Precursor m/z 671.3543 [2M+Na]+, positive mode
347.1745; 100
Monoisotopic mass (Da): 324.1838
So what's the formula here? C20H24N2O2
MS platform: Bruker timsTOF Pro 2
Energy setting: 40 eV
Collision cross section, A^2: 257.6
